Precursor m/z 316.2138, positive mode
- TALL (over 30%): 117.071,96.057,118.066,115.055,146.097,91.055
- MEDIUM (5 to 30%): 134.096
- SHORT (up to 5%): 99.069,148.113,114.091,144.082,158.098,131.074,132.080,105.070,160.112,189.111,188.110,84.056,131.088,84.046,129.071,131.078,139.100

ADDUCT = [M+H]+
FORMULA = C17H25N5O
GROUPS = tertiary amine; benzene ring; morpholine
SMILES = c1ccccc1C1C(CN(C)Cc2nncn2C)OCCN1C
INSTRUMENT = Bruker timsTOF Pro 2
COLLISION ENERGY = 60 eV
CCS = 172.2
